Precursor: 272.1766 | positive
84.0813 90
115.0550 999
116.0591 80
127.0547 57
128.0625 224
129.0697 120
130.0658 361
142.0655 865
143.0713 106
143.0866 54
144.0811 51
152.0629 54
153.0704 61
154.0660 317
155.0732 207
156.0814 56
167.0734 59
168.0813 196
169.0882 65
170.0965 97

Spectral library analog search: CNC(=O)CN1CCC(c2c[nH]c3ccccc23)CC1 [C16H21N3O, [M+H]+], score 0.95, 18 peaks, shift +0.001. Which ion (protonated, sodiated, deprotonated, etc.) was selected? [M+H]+. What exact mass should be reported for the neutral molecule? 271.1685. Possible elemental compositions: C8H23ClFN7 (+2.1 ppm), C16H21N3O (+3.2 ppm), C11H21F4N3 (+8.0 ppm), C9H18FN9 (+8.9 ppm); 9 CHNOPSFCl formulas within 10 ppm. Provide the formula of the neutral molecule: C16H21N3O. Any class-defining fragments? 130.0658 = indolylmethyl (quinolinium), 84.0813 = tetrahydropyridinium (piperidine type). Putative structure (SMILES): CC(C(N)=O)N1CCC(c2c[nH]c3ccccc23)CC1. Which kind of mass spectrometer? Bruker timsTOF Pro 2. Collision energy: 60 eV. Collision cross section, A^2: 168.4.
